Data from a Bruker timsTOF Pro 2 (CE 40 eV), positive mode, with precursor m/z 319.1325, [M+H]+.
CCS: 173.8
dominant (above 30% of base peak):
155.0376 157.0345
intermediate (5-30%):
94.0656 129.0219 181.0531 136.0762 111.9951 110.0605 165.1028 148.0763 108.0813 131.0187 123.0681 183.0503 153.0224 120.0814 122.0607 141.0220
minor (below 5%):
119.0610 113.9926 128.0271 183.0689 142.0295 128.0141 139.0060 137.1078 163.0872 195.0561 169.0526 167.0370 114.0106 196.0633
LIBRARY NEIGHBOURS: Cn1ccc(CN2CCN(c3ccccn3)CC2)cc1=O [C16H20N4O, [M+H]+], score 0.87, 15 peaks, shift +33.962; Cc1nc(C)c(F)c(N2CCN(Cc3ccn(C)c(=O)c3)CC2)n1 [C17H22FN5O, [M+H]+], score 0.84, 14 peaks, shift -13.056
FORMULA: C16H19ClN4O
NAME: 4-{[4-(5-chloropyridin-2-yl)piperazin-1-yl]methyl}-1-methyl-1,2-dihydropyridin-2-one
SMILES: c1(N2CCN(Cc3ccn(C)c(=O)c3)CC2)ccc(Cl)cn1
